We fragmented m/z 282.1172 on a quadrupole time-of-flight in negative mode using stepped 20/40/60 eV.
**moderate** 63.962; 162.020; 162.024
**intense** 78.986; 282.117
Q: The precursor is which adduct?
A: [M-H]-
Q: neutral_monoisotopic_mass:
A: 283.1242
Q: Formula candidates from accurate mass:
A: C14H21NO3S (+0.9 ppm), C12H23F2NS2 (+1.7 ppm), C11H22FNO4S (-3.1 ppm), C15H14FN5 (+4.1 ppm); 20 CHNOPSFCl formulas within 10 ppm
Q: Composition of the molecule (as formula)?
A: C14H21NO3S
Q: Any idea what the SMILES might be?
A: CC(C)(C(=O)NCCCS(C)(=O)=O)c1ccccc1
Q: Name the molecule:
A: N-(3-methanesulfonylpropyl)-2-methyl-2-phenylpropanamide
